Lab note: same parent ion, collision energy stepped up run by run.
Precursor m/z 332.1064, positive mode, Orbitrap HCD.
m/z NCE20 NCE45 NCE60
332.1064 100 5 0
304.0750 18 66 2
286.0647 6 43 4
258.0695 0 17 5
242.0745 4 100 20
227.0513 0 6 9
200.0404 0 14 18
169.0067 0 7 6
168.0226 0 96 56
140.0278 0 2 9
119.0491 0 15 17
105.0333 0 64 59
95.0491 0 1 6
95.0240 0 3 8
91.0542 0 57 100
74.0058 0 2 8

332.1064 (C16H18N3O3S+) is most intense at low collision energy but is overtaken by 91.0542 (C7H7+) at high collision energy.
adduct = [M+H]+
fragments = 304.0750 C14H14N3O3S+, 286.0647 C14H12N3O2S+, 258.0695 C13H12N3OS+, 242.0745 C13H12N3S+, 168.0226 C6H6N3OS+, 119.0491 C8H7O+, 105.0333 C7H5O+, 91.0542 C7H7+
formula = C16H17N3O3S
smiles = CCOC(=O)c1cnc(SC)nc1NCC(=O)c1ccccc1
